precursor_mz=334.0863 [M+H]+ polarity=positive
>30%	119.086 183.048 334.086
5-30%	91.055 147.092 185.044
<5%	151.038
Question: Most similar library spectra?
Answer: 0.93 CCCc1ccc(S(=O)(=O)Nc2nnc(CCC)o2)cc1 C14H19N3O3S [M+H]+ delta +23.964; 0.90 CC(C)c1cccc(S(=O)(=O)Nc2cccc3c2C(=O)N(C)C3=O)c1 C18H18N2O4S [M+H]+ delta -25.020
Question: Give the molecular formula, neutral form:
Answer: C15H15N3O4S
Question: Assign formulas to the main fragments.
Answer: 183.048 C9H11O2S+, 119.086 C9H11+, 91.055 C7H7+
Question: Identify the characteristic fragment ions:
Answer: 91.055 = benzyl/tropylium
Question: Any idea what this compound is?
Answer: N-[5-(furan-2-yl)-1,3,4-oxadiazol-2-yl]-4-(propan-2-yl)benzene-1-sulfonamide
Question: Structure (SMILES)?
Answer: c1(NS(=O)(=O)c2ccc(C(C)C)cc2)nnc(-c2ccco2)o1
Question: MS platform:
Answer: Bruker timsTOF Pro 2
Question: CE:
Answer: 20 eV
Question: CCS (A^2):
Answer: 179.1
